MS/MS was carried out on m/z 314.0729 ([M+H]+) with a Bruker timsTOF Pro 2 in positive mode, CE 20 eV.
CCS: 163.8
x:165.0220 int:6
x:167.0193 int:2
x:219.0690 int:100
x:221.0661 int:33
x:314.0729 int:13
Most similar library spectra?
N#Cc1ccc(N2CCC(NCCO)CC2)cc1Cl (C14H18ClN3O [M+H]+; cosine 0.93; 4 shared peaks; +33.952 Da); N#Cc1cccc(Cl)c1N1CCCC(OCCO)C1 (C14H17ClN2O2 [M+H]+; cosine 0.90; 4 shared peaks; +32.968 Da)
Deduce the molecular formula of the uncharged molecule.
C13H16ClN3O2S
Major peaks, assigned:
219.0690 C12H12ClN2+; 165.0220 C8H6ClN2+
What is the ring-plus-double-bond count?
7
Give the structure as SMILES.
CS(=O)(=O)NC1CCCN(c2c(Cl)cccc2C#N)C1
